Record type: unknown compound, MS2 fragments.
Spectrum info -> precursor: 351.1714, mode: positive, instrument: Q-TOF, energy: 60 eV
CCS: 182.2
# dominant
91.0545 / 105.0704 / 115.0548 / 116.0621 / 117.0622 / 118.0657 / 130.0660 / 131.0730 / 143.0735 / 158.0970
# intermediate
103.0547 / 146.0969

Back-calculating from [M+H]+, 351.1714 - 1.0073 yields a neutral mass of 350.1641 Da.
Accurate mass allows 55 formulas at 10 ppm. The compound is C21H22N2O3 (+3.1 ppm, 12 rings plus double bonds).
Interpreting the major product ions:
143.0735 C10H9N+, loss of C11H14NO3
131.0730 C9H9N+, loss of C12H14NO3
130.0660 C9H8N+, loss of C12H15NO3
116.0621 C9H8+, loss of C12H15N2O3
115.0548 C9H7+, loss of C12H16N2O3
105.0704 C8H9+, loss of C13H14N2O3
91.0545 C7H7+, loss of C14H16N2O3; benzyl/tropylium
Compound: O=C(CCc1ccccc1)N1CCc2c(cccc2N2CCOC2=O)C1; Formula: C21H22N2O3
